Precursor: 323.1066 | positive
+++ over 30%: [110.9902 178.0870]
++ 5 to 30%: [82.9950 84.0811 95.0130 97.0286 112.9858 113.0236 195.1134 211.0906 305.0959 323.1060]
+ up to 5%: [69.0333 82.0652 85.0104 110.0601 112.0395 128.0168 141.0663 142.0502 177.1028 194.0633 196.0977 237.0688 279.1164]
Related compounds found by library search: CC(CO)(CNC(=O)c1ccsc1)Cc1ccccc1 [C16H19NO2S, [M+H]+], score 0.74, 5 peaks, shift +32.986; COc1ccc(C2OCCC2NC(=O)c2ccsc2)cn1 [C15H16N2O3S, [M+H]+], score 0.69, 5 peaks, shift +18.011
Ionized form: [M+H]+
neutral_monoisotopic_mass: 322.0987
Composition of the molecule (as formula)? C15H18N2O4S
Note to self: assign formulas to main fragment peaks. 305.0959 C15H17N2O3S+, 211.0906 C10H15N2OS+, 195.1134 C10H15N2O2+, 178.0870 C10H12NO2+, 113.0236 C5H5O3+, 110.9902 C5H3OS+, 97.0286 C5H5O2+, 84.0811 C5H10N+
Class-specific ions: 84.0811 = tetrahydropyridinium (piperidine type)
What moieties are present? carboxylic acid, amide, piperidine, thiophene
SMILES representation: O=C(NC1CCN(C(=O)C2(C(=O)O)CC2)CC1)c1ccsc1
Which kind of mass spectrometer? Bruker timsTOF Pro 2
Which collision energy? 20/40/60 eV combined
CCS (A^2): 169.9
